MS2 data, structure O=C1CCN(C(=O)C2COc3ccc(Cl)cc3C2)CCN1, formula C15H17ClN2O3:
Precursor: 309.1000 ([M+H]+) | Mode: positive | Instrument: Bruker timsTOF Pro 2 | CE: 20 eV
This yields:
# HIGH (over 30%)
115.0873 [C5H11N2O+]	167.0264 [C9H8ClO+]	309.1009 [C15H18ClN2O3+]
# MID (5 to 30%)
86.0612 [C4H8NO+]	97.0769 [C5H9N2+]	98.0608 [C5H8NO+]	237.0794 [C12H14ClN2O+]	238.0662	267.0900 [C13H16ClN2O2+]	291.0902 [C15H16ClN2O2+]
# LOW (up to 5%)
139.0318 [C8H8Cl+]	195.0221 [C10H8ClO2+]
CCS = 170.3
